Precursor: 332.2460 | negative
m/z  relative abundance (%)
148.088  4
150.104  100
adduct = [M-H]-
neutral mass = 333.2529
formula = C18H31N5O
fragments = 150.104 C8H12N3-; 148.088 C8H10N3-
smiles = C1CCN(C(=O)NC2CC(C)(C)NC(C)(C)C2)C(c2ncc[nH]2)C1
instrument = Bruker timsTOF Pro 2
collision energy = 40 eV
ccs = 190.4
